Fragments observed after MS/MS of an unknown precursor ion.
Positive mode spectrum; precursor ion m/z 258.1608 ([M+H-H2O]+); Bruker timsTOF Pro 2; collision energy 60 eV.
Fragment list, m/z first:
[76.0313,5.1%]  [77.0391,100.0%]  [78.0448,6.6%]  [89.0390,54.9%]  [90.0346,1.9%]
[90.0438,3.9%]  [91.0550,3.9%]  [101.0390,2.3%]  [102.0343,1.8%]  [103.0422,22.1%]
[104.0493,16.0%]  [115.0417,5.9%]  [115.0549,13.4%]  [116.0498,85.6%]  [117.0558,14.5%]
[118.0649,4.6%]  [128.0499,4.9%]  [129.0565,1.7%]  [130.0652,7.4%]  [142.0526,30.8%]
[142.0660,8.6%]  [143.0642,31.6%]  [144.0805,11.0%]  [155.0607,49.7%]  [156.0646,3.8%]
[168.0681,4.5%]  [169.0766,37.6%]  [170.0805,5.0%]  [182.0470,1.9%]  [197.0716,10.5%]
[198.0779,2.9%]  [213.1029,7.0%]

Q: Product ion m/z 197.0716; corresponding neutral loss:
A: C3H11N
Q: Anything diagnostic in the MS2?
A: 77.0391 = phenyl
Q: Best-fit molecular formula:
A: C15H21N3O2
Q: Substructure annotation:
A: alcohol; secondary amine; benzene ring
Q: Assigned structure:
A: c1(CCC)noc(CNC(C)(CO)c2ccccc2)n1
